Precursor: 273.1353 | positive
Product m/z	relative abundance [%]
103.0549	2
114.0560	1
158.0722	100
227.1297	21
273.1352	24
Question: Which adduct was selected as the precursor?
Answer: [M+H]+
Question: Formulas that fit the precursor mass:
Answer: C9H19F3N4S (-0.8 ppm), C14H16N4O2 (+2.6 ppm), C12H21N2O3P (-3.5 ppm), C14H24OS2 (+4.3 ppm), C9H22FN2O4P (-7.7 ppm); 20 CHNOPSFCl formulas within 10 ppm
Question: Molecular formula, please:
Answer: C14H16N4O2
Question: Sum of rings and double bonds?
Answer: 9
Question: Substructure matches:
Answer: carboxylic acid, tertiary amine, benzene ring, pyrrolidine
Question: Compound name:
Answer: 1-[(2-phenyl-2H-1,2,3-triazol-4-yl)methyl]pyrrolidine-2-carboxylic acid
Question: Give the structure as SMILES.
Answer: O=C(O)C1CCCN1Cc1cnn(-c2ccccc2)n1
Question: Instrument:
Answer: Bruker timsTOF Pro 2
Question: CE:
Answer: 20 eV
Question: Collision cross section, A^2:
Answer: 164.3
